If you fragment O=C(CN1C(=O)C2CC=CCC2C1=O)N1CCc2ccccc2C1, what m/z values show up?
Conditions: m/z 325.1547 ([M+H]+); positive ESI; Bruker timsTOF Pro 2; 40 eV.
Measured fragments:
77.039 13% = C6H5+
79.055 100% = C6H7+
91.055 6% = C7H7+
93.070 11% = C7H9+
105.070 8% = C8H9+
107.049 7% = C7H7O+
115.054 3% = C9H7+
117.070 11% = C9H9+
134.097 89% = C9H12N+
136.077 3% = C8H10NO+
146.097 3% = C10H12N+
164.071 98% = C9H10NO2+
Collision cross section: 175.1
